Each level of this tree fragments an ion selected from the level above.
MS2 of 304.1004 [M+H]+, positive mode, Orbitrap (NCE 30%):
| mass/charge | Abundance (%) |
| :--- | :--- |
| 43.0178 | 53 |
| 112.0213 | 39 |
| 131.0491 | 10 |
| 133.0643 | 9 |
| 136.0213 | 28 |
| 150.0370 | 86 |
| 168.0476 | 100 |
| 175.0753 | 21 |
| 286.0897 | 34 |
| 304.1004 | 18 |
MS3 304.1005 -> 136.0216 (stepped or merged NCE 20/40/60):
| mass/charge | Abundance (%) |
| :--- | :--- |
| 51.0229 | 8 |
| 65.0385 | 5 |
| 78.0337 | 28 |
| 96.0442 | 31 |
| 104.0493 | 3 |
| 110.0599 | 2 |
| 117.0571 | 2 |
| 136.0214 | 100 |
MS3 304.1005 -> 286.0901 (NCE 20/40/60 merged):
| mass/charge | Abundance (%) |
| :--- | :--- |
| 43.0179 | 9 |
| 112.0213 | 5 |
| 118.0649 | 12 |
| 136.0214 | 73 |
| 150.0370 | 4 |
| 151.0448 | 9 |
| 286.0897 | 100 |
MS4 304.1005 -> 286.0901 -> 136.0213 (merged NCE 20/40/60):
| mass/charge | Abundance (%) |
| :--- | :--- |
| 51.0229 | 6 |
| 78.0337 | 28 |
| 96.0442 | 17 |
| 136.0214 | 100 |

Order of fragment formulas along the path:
C16H18NO3S+ -(C9H12O3)-> C7H6NS+
C16H18NO3S+ -(H2O)-> C16H16NO2S+ -(C9H10O2)-> C7H6NS+
Formula: C16H17NO3S
Smiles: c1cc(C(C)=O)ccc1OCC(O)CSc1ccccn1
